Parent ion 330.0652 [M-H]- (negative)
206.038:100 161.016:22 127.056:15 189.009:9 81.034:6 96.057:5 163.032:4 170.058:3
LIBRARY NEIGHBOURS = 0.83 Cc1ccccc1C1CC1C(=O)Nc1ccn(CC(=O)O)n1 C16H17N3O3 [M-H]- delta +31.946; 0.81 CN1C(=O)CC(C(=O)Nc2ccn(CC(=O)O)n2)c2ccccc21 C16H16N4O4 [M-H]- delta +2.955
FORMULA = C16H14ClN3O3
NAME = 2-(3-{5-chloro-1H,1aH,6H,6aH-cyclopropa[a]indene-1-amido}-1H-pyrazol-1-yl)acetic acid
SMILES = c1(NC(=O)C2C3Cc4c(Cl)cccc4C32)ccn(CC(=O)O)n1
INSTRUMENT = Bruker timsTOF Pro 2
COLLISION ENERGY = 40 eV
CCS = 176.2
